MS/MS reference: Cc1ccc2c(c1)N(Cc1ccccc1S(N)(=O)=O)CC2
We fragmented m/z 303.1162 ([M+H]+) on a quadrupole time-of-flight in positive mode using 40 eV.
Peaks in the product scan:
up to 5%	220.1160,118.0705
5 to 30%	207.1029 [C15H13N+],118.0648 [C8H8N+],117.0588 [C8H7N+]
over 30%	133.0888 [C9H11N+],132.0816 [C9H10N+]
